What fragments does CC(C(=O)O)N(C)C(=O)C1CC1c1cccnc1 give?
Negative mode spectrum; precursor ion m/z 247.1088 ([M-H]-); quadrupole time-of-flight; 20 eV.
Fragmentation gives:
large: 118.0659 [C8H8N-],203.1185 [C12H15N2O-],247.1100 [C13H15N2O3-]
medium: 78.0349 [C5H4N-],92.0501 [C6H6N-],144.0454 [C9H6NO-],175.0879 [C10H11N2O-],175.1242 [C11H15N2-]
